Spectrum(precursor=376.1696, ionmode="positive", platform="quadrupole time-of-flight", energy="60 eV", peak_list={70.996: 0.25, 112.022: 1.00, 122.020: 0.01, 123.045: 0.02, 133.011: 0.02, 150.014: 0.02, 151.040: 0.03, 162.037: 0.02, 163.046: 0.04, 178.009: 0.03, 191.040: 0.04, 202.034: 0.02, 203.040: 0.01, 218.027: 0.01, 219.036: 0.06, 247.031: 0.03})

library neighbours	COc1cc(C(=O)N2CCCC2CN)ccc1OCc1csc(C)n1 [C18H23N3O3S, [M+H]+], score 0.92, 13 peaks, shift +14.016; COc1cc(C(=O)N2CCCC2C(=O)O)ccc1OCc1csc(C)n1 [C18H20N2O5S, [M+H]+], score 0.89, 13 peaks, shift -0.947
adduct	[M+H]+
neutral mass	375.1617
formula	C19H25N3O3S
fragments	219.036 C11H9NO2S+; 191.040 C10H9NOS+; 112.022 C5H6NS+
rdbe	9
smiles	CNCC1CCN(C(=O)c2ccc(OCc3csc(C)n3)c(OC)c2)C1
name	[(1-{3-methoxy-4-[(2-methyl-1,3-thiazol-4-yl)methoxy]benzoyl}pyrrolidin-3-yl)methyl](methyl)amine
